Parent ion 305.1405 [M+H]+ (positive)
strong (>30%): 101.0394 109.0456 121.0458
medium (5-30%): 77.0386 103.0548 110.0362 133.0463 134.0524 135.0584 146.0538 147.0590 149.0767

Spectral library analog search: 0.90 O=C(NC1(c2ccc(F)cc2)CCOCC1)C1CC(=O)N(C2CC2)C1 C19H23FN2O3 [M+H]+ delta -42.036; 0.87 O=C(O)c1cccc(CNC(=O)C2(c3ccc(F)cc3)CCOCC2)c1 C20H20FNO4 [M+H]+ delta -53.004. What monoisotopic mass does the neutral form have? 304.1336. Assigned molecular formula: C15H17FN4O2. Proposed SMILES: Cn1cc(C(=O)NC2(c3ccc(F)cc3)CCOCC2)nn1. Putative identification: N-[4-(4-fluorophenyl)oxan-4-yl]-1-methyl-1H-1,2,3-triazole-4-carboxamide. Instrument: Bruker timsTOF Pro 2. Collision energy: 60 eV. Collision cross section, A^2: 262.3.
